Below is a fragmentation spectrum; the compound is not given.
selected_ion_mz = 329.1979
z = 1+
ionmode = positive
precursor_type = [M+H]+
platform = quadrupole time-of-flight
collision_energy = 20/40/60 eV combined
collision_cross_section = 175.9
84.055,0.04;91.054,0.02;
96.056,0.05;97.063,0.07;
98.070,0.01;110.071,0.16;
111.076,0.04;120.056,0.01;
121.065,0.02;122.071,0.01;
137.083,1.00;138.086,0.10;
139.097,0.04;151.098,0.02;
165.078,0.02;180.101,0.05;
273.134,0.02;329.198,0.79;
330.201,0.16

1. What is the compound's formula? C18H24N4O2
2. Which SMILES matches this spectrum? CCC(C)c1ccccc1OCC(=O)N1CCn2c(C)nnc2C1
